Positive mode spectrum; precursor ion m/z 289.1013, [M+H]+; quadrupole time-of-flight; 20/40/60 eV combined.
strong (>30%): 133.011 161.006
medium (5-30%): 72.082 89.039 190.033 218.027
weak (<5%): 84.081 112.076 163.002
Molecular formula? C15H16N2O2S
Top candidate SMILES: N1(C(=O)CNC(=O)c2csc3ccccc23)CCCC1
